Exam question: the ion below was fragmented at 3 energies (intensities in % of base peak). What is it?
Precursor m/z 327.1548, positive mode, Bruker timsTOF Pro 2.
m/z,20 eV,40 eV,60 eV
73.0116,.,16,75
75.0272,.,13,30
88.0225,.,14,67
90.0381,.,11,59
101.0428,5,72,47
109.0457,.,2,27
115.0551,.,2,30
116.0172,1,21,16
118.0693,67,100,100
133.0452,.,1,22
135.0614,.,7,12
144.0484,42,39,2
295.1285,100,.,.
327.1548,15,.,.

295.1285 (C15H20FN2OS+) is most intense at low collision energy but is overtaken by 118.0693 (C5H12NS+) at high collision energy.
Which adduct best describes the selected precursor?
[M+H]+
What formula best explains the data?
C16H23FN2O2S
Predicted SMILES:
COC(c1ccccc1F)C(C)NC(=O)N1CCCSCC1
Compound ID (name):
N-[1-(2-fluorophenyl)-1-methoxypropan-2-yl]-1,4-thiazepane-4-carboxamide
